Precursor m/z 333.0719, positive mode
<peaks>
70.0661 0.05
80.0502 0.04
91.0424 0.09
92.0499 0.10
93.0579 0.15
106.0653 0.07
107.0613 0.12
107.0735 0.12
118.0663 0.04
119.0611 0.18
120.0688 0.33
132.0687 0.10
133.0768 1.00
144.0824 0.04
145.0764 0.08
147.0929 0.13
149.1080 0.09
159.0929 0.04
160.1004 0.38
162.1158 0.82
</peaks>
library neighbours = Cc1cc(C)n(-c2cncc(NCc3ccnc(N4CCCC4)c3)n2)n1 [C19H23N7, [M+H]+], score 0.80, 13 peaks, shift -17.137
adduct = [M+H]+
formula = C15H17BrN4
fragments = 162.1158 C10H14N2+, 160.1004 C10H12N2+, 133.0768 C8H9N2+, 120.0688 C7H8N2+, 119.0611 C7H7N2+
smiles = Brc1ccc(NCc2ccnc(N3CCCC3)c2)nc1
instrument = Bruker timsTOF Pro 2
collision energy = 60 eV
ccs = 172.8
